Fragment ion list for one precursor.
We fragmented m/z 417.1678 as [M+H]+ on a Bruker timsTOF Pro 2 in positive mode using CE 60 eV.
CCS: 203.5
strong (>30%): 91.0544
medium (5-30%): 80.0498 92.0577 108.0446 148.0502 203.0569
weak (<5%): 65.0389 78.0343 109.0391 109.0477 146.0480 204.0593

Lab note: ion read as [M+H]+, so M = 417.1678 - 1.0073 = 416.1605 Da.
Within 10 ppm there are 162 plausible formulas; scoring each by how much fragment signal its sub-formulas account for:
C17H23F3N6OS -0.2 ppm, 100%
C19H21FN6O4 -0.7 ppm, 100%
C20H25N4O4P -2.0 ppm, 100%
C22H20N6O3 +2.0 ppm, 100%
Equal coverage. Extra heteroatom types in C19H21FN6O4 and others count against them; C22H20N6O3 stands (+2.0 ppm, RDBE 16).
Identify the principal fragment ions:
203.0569 C9H7N4O2+, loss of C13H14N2O
108.0446 C6H6NO+, loss of C16H15N5O2
91.0544 C7H7+, loss of C15H14N6O3; benzyl/tropylium
80.0498 C5H6N+, loss of C17H15N5O3
Everything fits Cc1c(C(=O)NCc2cccnc2OCc2ccccc2)cnn1-c1ccc(=O)[nH]n1, a C22H20N6O3 molecule.
